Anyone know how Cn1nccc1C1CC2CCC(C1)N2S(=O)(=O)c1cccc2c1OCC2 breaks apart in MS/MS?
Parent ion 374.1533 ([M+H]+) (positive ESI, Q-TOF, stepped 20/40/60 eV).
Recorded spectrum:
83.0615=5% <C4H7N2+>; 91.0545=6% <C7H7+>; 95.0608=4% <C5H7N2+>; 109.0765=6% <C6H9N2+>;
119.0498=6% <C8H7O+>; 123.0923=61% <C7H11N2+>; 183.0116=11% <C8H7O3S+>; 374.1544=100% <C19H24N3O3S+>
